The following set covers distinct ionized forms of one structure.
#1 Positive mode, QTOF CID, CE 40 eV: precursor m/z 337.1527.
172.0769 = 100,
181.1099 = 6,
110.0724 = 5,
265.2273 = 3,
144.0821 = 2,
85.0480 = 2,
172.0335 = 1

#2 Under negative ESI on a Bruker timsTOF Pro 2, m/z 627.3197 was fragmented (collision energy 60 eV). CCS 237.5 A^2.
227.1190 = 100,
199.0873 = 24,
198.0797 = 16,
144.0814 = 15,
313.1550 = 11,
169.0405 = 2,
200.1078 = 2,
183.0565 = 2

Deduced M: 314.1635 from 337.1527 as [M+Na]+, 314.1635 from 627.3197 as [2M-H]-.
Q: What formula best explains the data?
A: C18H22N2O3
Q: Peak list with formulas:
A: from the [2M-H]- precursor, 313.1550 C18H21N2O3-; 227.1190 C14H15N2O-; 199.0873 C12H11N2O-; 198.0797 C12H10N2O-; 144.0814 C10H10N-
Q: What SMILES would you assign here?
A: CCn1cc(C(=O)N(CC(C)C(=O)O)C2CC2)c2ccccc21
